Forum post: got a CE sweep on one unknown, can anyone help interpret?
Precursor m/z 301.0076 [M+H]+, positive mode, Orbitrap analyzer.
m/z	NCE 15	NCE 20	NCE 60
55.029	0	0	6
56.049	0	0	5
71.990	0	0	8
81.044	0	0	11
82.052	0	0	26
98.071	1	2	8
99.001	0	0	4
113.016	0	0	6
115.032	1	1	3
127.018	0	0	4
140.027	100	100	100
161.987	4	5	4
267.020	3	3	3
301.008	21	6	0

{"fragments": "140.027 C5H6N3S+, 82.052 C4H6N2+, 81.044 C4H5N2+", "formula": "C11H10Cl2N4S", "smiles": "Cc1cc2n(n1)SC(Nc1cc(Cl)ccc1Cl)N2"}
